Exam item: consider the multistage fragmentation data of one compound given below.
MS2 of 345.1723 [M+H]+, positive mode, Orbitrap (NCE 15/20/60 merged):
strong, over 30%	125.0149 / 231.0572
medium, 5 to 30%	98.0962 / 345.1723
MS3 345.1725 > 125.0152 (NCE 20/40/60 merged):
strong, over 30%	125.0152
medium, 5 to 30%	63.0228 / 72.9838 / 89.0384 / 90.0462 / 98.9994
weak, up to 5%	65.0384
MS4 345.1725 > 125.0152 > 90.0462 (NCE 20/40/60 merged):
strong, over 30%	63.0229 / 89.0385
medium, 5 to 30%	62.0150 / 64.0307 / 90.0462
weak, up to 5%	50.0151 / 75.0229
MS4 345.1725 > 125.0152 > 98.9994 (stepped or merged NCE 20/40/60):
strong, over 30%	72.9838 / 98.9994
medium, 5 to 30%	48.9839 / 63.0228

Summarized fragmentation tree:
C20H26ClN2O+ -(C13H20N2O)-> C7H6Cl+ -(Cl)-> C7H6+
C20H26ClN2O+ -(C13H20N2O)-> C7H6Cl+ -(C2H2)-> C5H4Cl+
{"formula": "C20H25ClN2O", "smiles": "Clc1ccccc1COc1ccc(CNCC2CCNCC2)cc1"}
